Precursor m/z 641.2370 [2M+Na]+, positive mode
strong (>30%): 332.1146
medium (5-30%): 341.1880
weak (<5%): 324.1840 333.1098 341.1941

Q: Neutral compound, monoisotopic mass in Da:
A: 309.1226
Q: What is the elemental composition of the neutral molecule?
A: C16H15N5O2
Q: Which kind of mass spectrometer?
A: Bruker timsTOF Pro 2
Q: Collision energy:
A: 20 eV
Q: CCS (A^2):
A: 255.2
